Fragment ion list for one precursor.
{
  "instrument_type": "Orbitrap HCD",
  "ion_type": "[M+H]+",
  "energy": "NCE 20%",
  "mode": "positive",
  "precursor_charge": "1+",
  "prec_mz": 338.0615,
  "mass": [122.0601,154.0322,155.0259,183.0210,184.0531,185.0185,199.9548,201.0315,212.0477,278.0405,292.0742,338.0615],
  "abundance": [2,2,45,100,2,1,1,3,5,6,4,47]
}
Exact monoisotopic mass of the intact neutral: 337.0539. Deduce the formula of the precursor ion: C16H17ClNO3S+. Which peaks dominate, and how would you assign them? 292.0742 C15H15ClNO3+, 278.0405 C14H13ClNOS+, 212.0477 C10H11ClNO2+, 183.0210 C9H8ClO2+, 155.0259 C8H8ClO+. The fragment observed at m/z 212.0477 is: C10H11ClNO2+. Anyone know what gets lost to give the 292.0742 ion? CH2S. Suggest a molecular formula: C16H16ClNO3S. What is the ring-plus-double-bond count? 9. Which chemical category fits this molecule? Organic acids and derivatives > Carboxylic acids and derivatives > Amino acids, peptides, and analogues. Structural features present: ester, methoxy, tertiary amine, thioether, benzene ring, aryl chloride. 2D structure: COC(=O)C(c1ccccc1Cl)N1CCC2SC(=O)C=C2C1. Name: clopidogrel thiolactone.
